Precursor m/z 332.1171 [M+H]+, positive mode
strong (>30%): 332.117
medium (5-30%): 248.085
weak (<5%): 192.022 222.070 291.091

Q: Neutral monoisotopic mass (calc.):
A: 331.1103
Q: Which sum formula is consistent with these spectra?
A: C15H17N5O2S
Q: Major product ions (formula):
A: 248.085 C12H14N3OS+
Q: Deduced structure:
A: COC1CC(c2nnc(C)o2)N(c2ncnc3sc(C)cc23)C1
Q: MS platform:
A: Orbitrap ID-X
Q: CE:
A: NCE 20%
